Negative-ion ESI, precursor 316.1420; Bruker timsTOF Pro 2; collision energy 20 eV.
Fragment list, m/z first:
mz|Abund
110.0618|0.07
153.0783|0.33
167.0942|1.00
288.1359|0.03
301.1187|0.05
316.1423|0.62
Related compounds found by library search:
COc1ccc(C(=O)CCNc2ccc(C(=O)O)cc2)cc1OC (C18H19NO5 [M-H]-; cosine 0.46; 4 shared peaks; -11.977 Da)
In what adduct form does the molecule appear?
[M-H]-
Candidate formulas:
C8H25ClN7O2P (-1.0 ppm), C15H19N5O3 (+1.5 ppm), C12H26ClF2N3S (-3.6 ppm), C12H25F2NO4S (+6.4 ppm), C10H25FN3O5P (-7.3 ppm); 31 CHNOPSFCl formulas within 10 ppm
Which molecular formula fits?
C15H19N5O3
Main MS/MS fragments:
301.1187 C14H15N5O3-, 167.0942 C7H11N4O-, 153.0783 C6H9N4O-, 110.0618 C6H8NO-
What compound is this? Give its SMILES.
n1nc(C2CCOCC2)n(CC(=O)Nc2ccc(OC)cc2)n1
